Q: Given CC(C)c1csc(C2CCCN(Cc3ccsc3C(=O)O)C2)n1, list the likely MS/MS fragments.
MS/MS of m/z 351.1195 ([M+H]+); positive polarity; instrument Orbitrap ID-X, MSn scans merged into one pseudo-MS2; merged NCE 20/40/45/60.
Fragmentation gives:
Mass	Abund
351.1192	0.68
211.1266	0.13
184.0429	0.16
182.0999	0.11
154.0685	0.15
141.0005	1.00
97.0107	0.10
85.0106	0.25
